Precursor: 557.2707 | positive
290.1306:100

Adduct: [2M+Na]+
Formula: C13H21N3OS
Fragments: 290.1306 C13H21N3NaOS+
Instrument: Bruker timsTOF Pro 2
Collision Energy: 20/40/60 eV combined
Ccs: 238.0
